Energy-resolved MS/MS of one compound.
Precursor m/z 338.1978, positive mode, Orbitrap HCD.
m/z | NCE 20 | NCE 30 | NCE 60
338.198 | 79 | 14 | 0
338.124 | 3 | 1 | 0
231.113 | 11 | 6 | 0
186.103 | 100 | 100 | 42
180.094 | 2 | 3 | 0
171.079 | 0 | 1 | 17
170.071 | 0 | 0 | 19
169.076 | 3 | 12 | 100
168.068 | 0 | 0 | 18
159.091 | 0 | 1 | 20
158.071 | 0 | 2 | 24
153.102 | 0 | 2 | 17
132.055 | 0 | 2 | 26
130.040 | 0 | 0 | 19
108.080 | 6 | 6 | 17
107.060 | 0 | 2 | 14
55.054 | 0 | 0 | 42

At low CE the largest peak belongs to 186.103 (C11H12N3+); by high CE, 169.076 (C11H9N2+) is largest.
Adduct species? [M+H]+
Major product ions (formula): 186.103 C11H12N3+; 171.079 C10H9N3+; 170.071 C10H8N3+; 169.076 C11H9N2+; 168.068 C11H8N2+; 159.091 C10H11N2+; 158.071 C9H8N3+; 153.102 C8H13N2O+
Composition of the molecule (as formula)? C19H23N5O
Any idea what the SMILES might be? C(C)(C)(C)c1ccc(OCC2CCN(c3cccnc3C#N)C2)nn1
Q: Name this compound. 3-(3-{[(6-tert-butylpyridazin-3-yl)oxy]methyl}pyrrolidin-1-yl)pyridine-2-carbonitrile
